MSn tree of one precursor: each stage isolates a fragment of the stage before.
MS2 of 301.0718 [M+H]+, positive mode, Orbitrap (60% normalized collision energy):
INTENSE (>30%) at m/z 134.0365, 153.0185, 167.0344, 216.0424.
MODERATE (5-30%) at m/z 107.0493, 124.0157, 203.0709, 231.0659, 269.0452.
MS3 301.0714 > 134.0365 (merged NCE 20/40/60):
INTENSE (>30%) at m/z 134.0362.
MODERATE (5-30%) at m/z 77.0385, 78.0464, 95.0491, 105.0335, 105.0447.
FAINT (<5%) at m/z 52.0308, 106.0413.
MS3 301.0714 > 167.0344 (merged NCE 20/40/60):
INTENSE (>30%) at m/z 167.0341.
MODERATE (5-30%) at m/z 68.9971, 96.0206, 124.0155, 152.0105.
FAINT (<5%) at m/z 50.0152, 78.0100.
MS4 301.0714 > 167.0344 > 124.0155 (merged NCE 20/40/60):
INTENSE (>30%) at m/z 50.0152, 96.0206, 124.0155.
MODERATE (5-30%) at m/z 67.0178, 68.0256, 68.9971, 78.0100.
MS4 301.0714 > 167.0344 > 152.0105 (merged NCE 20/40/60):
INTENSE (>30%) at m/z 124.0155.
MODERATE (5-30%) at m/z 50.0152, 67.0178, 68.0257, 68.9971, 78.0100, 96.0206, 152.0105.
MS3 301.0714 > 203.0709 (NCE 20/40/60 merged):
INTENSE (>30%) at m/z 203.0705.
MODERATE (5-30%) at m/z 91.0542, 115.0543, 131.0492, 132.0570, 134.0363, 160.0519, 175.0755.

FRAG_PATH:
C16H13O6+ -(C8H7O4)-> C8H6O2+
1. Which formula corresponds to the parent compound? C16H12O6
2. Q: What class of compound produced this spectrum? Phenylpropanoids and polyketides > Isoflavonoids > Isoflav-2-enes
3. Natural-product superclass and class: Shikimates and Phenylpropanoids; Isoflavonoids
4. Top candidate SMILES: COc1cc(O)cc2occ(-c3ccc(O)cc3O)c(=O)c12
5. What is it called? Barpisoflavone A
